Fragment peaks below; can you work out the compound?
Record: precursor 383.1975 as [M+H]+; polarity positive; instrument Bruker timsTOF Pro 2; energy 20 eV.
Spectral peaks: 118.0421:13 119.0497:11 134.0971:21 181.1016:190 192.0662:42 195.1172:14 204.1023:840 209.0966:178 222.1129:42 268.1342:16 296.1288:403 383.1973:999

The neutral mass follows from [M+H]+ as 383.1975 - 1.0073 = 382.1902 Da.
10 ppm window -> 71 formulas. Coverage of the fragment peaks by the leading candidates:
C15H26N8O2S +0.7 ppm, 87%
C22H26N2O4 +2.5 ppm, 99%
C16H27N6O3P +5.2 ppm, 90%
Record: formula C22H26N2O4; mass accuracy +2.5 ppm; RDBE 11; chosen by fragment support.
Sub-formulas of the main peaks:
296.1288 C18H18NO3+, loss of morpholine (C4H9NO)
222.1129 C12H16NO3+, loss of C10H11NO
209.0966 C15H13O+, loss of C7H14N2O3
204.1023 C12H14NO2+, loss of C10H13NO2
192.0662 C10H10NO3+, loss of C12H17NO
The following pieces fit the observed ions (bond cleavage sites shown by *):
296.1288 *Cc1ccc(C(=O)N(CCc2ccccc2)CC(=O)O)cc1
222.1129 *CCN(CC(=O)O)C(=O)c1ccc(C*)cc1
204.1023 *C(=O)c1ccc(CN2CCOCC2)cc1
These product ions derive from C(C(=O)O)N(CCc1ccccc1)C(=O)c1ccc(CN2CCOCC2)cc1, molecular formula C22H26N2O4.
